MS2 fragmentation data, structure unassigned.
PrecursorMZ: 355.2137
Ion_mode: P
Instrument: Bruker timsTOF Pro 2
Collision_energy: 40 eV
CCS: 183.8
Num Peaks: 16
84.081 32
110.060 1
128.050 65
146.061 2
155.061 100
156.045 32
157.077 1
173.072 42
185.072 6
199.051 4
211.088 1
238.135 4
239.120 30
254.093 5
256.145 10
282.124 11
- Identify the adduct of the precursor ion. [M+H]+
- Which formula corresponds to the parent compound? C20H26N4O2
- Annotation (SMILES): CC(C)(C)NC(=O)N1CCC(NC(=O)c2nccc3ccccc23)CC1
- Compound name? N-[1-(tert-butylcarbamoyl)piperidin-4-yl]isoquinoline-1-carboxamide
